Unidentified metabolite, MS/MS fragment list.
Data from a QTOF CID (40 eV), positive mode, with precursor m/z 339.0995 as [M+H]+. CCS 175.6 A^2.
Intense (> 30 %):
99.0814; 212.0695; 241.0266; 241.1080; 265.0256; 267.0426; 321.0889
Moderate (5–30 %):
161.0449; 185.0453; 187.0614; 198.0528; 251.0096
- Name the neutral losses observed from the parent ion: H2O (water) to 321.0889
- Based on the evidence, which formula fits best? C13H17F3N2O3S
- What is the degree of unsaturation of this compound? 5
- functional_groups: aniline nitrogen, sulfonamide, benzene ring, trifluoromethyl
- Canonical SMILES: c1(NC(C)C2CCCO2)ccc(S(N)(=O)=O)c(C(F)(F)F)c1
